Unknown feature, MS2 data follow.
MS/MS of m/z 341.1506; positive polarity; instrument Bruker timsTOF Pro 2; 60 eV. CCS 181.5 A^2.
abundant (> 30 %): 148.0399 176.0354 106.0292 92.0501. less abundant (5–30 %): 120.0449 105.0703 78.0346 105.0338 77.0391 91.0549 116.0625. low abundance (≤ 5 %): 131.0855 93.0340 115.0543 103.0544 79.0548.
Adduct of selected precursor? [M+H]+. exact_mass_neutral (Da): 340.1423. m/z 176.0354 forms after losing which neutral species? C10H15NO. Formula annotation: C19H20N2O4. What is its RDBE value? 11. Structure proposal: c1c(C(=O)NC(CO)Cc2ccccc2C)ccc2c1OCC(=O)N2.
